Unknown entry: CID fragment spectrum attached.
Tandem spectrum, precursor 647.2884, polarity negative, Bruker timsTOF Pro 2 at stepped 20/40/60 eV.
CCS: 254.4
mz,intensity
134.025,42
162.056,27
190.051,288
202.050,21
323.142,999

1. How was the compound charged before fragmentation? [2M-H]-
2. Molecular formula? C19H20N2O3
3. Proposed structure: CCc1ccc(N2CC(C(=O)Nc3ccc(O)cc3)CC2=O)cc1
